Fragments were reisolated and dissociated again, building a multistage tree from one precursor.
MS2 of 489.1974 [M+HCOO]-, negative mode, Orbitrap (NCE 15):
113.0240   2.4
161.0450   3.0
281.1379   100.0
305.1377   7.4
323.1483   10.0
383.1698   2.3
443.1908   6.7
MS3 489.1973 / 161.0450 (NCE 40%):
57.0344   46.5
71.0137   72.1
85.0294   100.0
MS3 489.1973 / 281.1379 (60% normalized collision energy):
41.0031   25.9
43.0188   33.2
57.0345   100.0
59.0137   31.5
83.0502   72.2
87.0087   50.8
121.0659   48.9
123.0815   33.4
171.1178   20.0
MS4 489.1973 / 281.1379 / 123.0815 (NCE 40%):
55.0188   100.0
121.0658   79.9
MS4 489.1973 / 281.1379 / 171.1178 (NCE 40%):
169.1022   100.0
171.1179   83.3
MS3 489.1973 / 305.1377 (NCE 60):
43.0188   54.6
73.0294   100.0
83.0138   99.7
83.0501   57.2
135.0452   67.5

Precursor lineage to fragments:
C22H33O12-, minus C16H24O7 gives C6H9O5-
C22H33O12-, minus C7H12O7 gives C15H21O5-, minus C7H10O4 gives C8H11O-
C22H33O12-, minus C7H12O7 gives C15H21O5-, minus C2H6O5 gives C13H15-
C22H33O12-, minus C5H12O7 gives C17H21O5-
Proposed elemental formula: C21H32O10
Class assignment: Lipids and lipid-like molecules > Prenol lipids > Sesquiterpenoids
Elucidated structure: CC(C=CC1(O)C2(C)COC1(C)CC(O)C2)=CC(=O)OC1OC(CO)C(O)C(O)C1O
